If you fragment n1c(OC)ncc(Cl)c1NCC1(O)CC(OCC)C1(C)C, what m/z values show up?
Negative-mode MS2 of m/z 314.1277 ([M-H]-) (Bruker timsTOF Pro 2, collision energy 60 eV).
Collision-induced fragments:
STRONG: m/z 107.0125,158.0127 [C5H5ClN3O-]
MEDIUM: m/z 122.0360 [C5H4N3O-],142.9900
WEAK: m/z 143.0159,148.0162,188.0822 [C10H10N3O-]
Ion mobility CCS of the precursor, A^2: 177.0
